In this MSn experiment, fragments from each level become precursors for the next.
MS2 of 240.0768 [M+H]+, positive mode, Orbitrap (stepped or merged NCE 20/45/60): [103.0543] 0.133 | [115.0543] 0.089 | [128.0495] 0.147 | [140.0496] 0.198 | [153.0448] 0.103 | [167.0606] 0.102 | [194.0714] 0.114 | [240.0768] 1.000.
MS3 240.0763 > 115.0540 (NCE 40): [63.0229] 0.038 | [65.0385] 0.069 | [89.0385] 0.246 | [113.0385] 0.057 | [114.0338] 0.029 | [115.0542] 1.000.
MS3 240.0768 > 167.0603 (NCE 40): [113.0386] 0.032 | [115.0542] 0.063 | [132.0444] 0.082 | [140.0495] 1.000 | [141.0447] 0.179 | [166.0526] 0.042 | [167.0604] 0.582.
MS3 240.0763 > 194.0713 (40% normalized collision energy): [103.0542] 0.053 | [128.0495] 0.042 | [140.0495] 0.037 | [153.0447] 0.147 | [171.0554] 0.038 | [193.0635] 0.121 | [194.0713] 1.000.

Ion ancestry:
C13H10N3O2+ -(CH2O2)-> C12H8N3+
Molecular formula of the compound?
C13H9N3O2
In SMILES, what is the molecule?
n12nc(C(=O)O)cc1nccc2-c1ccccc1
